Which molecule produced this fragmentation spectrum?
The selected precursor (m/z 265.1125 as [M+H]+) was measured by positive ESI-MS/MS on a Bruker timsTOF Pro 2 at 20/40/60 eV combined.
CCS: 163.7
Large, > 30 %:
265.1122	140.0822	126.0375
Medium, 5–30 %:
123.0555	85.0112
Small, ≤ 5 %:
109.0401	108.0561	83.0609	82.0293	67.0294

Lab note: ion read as [M+H]+, so M = 265.1125 - 1.0073 = 264.1052 Da.
10 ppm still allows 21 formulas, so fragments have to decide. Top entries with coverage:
C9H17FN4O2S -1.5 ppm, 100%
C12H16N4OS +2.8 ppm, 100%
C9H14F2N4O3 +6.9 ppm, 56%
C9H20N4OS2 -10.0 ppm, 92%
Equal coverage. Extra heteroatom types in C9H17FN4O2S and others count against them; C12H16N4OS stands (+2.8 ppm, RDBE 7).
Peak-by-peak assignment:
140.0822 C6H10N3O+, loss of C6H7NS
126.0375 C6H8NS+, loss of C6H9N3O
123.0555 C6H7N2O+, loss of C6H10N2S
109.0401 C5H5N2O+, loss of C7H12N2S
Which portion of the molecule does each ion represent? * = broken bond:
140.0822 *Nc1cc(C)nc(OC)n1
126.0375 *Cc1sc(C)nc1C
123.0555 *c1cc(C)nc(OC)n1
The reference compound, c1(C)nc(C)c(CNc2cc(C)nc(OC)n2)s1, has the formula C12H16N4OS.
